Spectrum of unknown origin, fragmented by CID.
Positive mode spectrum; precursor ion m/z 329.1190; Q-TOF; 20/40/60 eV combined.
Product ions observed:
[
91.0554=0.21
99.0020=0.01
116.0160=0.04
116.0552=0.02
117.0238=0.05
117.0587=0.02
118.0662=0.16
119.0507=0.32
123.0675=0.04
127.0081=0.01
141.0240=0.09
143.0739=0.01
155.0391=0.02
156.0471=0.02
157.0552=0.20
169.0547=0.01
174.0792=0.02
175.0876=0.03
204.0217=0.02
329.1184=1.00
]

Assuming [M+H]+, subtracting the adduct gives 329.1190 - 1.0073 = 328.1117 Da for the neutral.
For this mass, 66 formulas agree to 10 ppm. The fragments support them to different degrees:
C12H17FN6O2S -0.2 ppm, 100%
C13H21N4O2PS -1.7 ppm, 99%
C15H16N6OS +3.3 ppm, 100%
Parsimony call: C15H16N6OS (+3.3 ppm, RDBE 11) beats C12H17FN6O2S, which covers the fragments equally but needs more heteroatom kinds.
Annotated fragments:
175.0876 C10H11N2O+, loss of C5H6N4S
157.0552 C5H9N4S+, loss of C10H8N2O
141.0240 C4H5N4S+, loss of C11H12N2O
123.0675 C5H7N4+, loss of C10H10N2OS
117.0238 C2H5N4S+, loss of C13H12N2O
91.0554 C7H7+, loss of C8H10N6OS
Proposed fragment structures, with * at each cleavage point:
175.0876 *Cc1noc(-c2ccccc2C)n1
157.0552 *Sc1nnc(N)n1CC=C
141.0240 *CSc1nnc(N)n1C*
123.0675 *c1nnc(N)n1CC=C
Formula C15H16N6OS - structure C=CCn1c(N)nnc1SCc1noc(-c2ccccc2C)n1.
